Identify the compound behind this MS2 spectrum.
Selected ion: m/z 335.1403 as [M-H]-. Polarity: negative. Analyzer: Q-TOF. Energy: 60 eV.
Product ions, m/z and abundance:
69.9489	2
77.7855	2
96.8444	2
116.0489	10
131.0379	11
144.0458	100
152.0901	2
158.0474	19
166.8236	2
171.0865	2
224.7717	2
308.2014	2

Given [M-H]-, one obtains M = 335.1403 + 1.0073 = 336.1476 Da.
Within 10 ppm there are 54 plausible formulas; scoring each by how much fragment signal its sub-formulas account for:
C20H20N2O3 +0.5 ppm, 91%
C13H20N8OS -1.5 ppm, 92%
C13H17FN8O2 +5.1 ppm, 93%
C18H17FN6 -6.8 ppm, 92%
Equally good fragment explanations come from C20H20N2O3 and C13H17FN8O2. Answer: C20H20N2O3, with +0.5 ppm error and RDBE 12.
Fragment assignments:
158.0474 C9H6N2O-, loss of C11H13O2
144.0458 C9H6NO-, loss of C11H13NO2
131.0379 C8H5NO-, loss of C12H14NO2
116.0489 C8H6N-, loss of C12H13NO3
Proposed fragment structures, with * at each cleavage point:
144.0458 *c1c[nH]c2ccc(OC)cc12
131.0379 *Oc1ccc2[nH]cc(*)c2c1
116.0489 *c1ccc2[nH]cc(*)c2c1
With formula C20H20N2O3, the structure that explains the spectrum is COc1ccc2[nH]cc(CC(=O)NC3c4ccccc4CC3O)c2c1.
